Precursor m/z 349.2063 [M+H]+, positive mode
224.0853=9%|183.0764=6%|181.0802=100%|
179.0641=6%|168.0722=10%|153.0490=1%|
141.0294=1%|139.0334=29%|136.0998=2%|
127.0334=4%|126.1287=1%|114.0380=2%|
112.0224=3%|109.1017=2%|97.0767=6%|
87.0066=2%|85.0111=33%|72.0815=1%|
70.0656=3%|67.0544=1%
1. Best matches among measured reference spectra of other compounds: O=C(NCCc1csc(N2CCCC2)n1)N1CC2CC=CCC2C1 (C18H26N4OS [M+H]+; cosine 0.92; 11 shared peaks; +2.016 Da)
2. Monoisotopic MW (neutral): 348.1984
3. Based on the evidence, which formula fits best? C18H28N4OS
4. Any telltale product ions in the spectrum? 70.0656 = pyrrolinium (proline/pyrrolidine immonium)
5. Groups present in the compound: urea, pyrrolidine, thiazole
6. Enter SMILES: N(CCc1csc(N2CCCC2)n1)C(=O)N1CCC2(CCCC2)C1
7. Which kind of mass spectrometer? Bruker timsTOF Pro 2
8. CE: 60 eV
9. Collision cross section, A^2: 189.2
